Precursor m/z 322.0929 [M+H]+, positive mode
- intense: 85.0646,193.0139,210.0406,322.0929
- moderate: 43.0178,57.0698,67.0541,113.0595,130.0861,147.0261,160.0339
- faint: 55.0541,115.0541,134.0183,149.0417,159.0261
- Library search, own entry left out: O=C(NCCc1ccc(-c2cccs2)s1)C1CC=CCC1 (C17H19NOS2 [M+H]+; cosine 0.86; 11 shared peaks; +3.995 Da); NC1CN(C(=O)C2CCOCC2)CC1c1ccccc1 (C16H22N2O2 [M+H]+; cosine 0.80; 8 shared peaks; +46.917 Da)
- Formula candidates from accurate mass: C16H19NO2S2 (-0.3 ppm), C8H12F5N5O3 (-1.3 ppm), C11H20ClF3NO2P (-5.0 ppm); 33 CHNOPSFCl formulas within 5 ppm
- Formula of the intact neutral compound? C16H19NO2S2
- Assigned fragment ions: 210.0406 C10H12NS2+, 193.0139 C10H9S2+, 85.0646 C5H9O+, 67.0541 C5H7+, 57.0698 C4H9+
- Are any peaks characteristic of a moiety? 57.0698 = butyl cation
- Structural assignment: O=C(NCCc1ccc(-c2ccsc2)s1)C1CCOCC1
- MS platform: Orbitrap ID-X
- Energy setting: stepped or merged NCE 20/30/60
